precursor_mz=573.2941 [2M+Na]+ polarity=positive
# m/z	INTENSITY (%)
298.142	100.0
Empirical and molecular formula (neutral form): C16H21NO3
Q: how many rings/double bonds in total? 7
MS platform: Bruker timsTOF Pro 2
Collision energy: 40 eV
Collision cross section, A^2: 245.5
